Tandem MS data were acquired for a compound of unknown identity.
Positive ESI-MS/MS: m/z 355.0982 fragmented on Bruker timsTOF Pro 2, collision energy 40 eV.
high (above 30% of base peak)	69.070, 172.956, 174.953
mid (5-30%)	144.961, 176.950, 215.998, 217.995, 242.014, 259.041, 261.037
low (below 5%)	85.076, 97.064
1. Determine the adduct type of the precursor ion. [M+H]+
2. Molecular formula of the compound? C17H20Cl2N2O2
3. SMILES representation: O=C(c1cc(Cl)cc(Cl)c1)N1CCN(C(=O)C2CCCC2)CC1
